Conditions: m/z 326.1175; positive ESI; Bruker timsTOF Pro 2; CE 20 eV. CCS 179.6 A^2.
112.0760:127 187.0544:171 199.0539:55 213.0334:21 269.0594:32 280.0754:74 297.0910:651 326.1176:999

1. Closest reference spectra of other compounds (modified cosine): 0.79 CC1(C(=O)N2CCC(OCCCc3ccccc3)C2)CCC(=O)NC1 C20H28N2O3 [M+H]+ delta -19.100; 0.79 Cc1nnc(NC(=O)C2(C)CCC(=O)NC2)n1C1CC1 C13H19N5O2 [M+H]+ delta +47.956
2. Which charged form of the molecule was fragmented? [M+H]+
3. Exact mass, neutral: 325.1096
4. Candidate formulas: C8H18F3N3O7 (+1.7 ppm), C14H19N3O4S (+1.8 ppm), C10H19N3O9 (-5.9 ppm), C7H19F3N5O4P (-7.5 ppm); 55 CHNOPSFCl formulas within 10 ppm
5. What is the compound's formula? C14H19N3O4S
6. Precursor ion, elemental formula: C14H20N3O4S+
7. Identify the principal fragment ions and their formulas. 297.0910 C13H17N2O4S+; 280.0754 C12H14N3O3S+; 199.0539 C8H11N2O2S+; 187.0544 C7H11N2O2S+; 112.0760 C6H10NO+
8. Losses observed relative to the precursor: C2H6O (ethanol) to 280.0754
9. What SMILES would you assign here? CCOC(=O)c1sc(NC(=O)C2(C)CCC(=O)NC2)nc1C
10. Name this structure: ethyl 4-methyl-2-(3-methyl-6-oxopiperidine-3-amido)-1,3-thiazole-5-carboxylate
